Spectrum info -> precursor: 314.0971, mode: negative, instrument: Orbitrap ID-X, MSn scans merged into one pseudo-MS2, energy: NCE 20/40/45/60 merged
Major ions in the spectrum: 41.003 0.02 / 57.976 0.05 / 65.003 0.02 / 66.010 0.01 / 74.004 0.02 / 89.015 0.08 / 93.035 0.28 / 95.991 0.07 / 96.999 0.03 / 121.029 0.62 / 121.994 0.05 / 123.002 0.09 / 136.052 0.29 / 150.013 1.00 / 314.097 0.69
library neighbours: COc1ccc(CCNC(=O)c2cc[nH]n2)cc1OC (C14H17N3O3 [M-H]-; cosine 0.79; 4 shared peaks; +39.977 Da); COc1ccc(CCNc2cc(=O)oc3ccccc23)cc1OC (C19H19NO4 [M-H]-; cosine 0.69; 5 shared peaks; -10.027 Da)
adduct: [M-H]-
formula: C16H17N3O2S
precursor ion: C16H16N3O2S-
fragments: 150.013 C6H4N3S-, 121.029 C7H5O2-, 93.035 C6H5O-
smiles: COc1ccc(CCNc2ncnc3sccc23)cc1OC
